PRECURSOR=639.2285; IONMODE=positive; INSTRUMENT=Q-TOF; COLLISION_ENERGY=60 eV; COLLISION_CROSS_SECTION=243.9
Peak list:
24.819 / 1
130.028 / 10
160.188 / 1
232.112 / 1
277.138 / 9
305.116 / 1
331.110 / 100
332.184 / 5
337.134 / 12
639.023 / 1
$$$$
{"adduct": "[2M+Na]+", "neutral_mass": "308.1195", "formula": "C15H20N2O3S", "rdbe": "7"}
